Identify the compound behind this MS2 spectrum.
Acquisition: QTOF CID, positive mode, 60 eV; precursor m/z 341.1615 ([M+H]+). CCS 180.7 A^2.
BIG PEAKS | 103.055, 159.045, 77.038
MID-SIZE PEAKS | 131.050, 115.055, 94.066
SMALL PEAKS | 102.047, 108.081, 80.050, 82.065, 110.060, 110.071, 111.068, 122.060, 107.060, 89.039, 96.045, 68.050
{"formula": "C18H20N4O3", "groups": "amide, methoxy, benzene ring, pyrrolidine, furan", "smiles": "COC1CN(C(=O)c2oc3ccccc3c2C)CC1c1cn(C)nn1"}
